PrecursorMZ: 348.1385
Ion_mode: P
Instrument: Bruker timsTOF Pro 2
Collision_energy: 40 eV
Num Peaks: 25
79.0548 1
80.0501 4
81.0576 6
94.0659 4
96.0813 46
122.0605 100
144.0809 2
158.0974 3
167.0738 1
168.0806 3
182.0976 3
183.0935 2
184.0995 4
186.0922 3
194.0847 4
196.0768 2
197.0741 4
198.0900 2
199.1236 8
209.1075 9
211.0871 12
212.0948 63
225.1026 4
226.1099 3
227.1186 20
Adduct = [M+H]+
Formula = C17H21N3O3S
Smiles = c1(C)ccc(NC(=O)c2ccc(C)n2C)cc1S(=O)(=O)NC1CC1
